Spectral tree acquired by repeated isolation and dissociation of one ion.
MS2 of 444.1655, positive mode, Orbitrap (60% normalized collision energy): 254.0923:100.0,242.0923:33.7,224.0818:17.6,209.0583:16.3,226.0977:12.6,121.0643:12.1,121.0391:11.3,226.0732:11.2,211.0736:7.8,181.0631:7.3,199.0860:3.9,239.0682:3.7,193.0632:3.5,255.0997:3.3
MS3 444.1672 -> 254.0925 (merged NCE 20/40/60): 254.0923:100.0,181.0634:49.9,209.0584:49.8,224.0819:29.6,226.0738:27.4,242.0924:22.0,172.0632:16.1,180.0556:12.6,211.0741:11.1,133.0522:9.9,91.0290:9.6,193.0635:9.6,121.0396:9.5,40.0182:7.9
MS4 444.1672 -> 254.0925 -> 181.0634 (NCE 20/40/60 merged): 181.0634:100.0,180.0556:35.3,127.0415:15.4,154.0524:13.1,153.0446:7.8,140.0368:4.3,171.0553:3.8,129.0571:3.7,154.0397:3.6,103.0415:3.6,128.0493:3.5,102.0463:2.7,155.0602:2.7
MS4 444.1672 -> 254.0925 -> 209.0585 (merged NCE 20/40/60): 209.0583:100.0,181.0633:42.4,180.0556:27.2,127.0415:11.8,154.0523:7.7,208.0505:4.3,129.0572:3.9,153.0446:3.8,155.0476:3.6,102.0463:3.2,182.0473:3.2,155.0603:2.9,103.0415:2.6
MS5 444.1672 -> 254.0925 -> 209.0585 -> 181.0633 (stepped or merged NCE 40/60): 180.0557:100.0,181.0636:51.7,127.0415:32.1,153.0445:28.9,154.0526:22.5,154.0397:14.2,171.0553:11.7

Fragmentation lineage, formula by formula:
C24H22N5O4+ -(C10H10N2O2)-> C14H12N3O2+ -(C3H5O2)-> C11H7N3+
C24H22N5O4+ -(C10H10N2O2)-> C14H12N3O2+ -(C2H5O)-> C12H7N3O+ -(CO)-> C11H7N3+
Precursor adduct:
[M+H]+
Which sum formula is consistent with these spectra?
C24H21N5O4
Give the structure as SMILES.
c1cn(Cc2nc(-c3cccc(OCC)c3)no2)c(=O)c2cc(-c3cccc(OC)c3)nn12
Give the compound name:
5-{[3-(3-ETHOXYPHENYL)-1,2,4-OXADIAZOL-5-YL]METHYL}-2-(3-METHOXYPHENYL)-4H,5H-PYRAZOLO[1,5-A]PYRAZIN-4-ONE
